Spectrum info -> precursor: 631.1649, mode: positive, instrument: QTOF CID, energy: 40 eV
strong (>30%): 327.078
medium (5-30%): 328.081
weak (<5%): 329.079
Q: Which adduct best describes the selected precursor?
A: [2M+Na]+
Q: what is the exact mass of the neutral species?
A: 304.0882
Q: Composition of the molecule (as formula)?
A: C15H16N2O3S
